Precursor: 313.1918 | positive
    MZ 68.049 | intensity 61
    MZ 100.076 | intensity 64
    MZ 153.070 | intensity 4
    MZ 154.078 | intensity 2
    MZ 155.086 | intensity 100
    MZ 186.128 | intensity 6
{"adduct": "[M+H]+", "neutral_mass": "312.1838", "candidate_formulas": "C12H24N8S (+0.2 ppm), C19H24N2O2 (+2.4 ppm), C9H25FN8OS (-3.5 ppm), C18H29ClO2 (-3.5 ppm), C14H24F4N2O (+6.6 ppm); 26 CHNOPSFCl formulas within 10 ppm", "formula": "C19H24N2O2", "rdbe": "9", "smiles": "COC1CNC(C(=O)N(C)CCc2cccc3ccccc23)C1", "instrument": "Bruker timsTOF Pro 2", "collision_energy": "40 eV", "ccs": "167.9"}
